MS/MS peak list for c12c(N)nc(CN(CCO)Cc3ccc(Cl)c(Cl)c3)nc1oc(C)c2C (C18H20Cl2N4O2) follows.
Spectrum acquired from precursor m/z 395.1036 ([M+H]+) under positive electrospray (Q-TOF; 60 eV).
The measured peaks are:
Ion m/z,intensity
89.0387,3
92.0496,3
107.0612,8
117.0455,3
122.0607,3
123.0002,15
134.0716,4
135.0560,21
137.0708,3
147.0561,6
149.0716,30
158.9771,100
164.0817,4
176.0828,38
192.0774,6
CCS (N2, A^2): 187.3
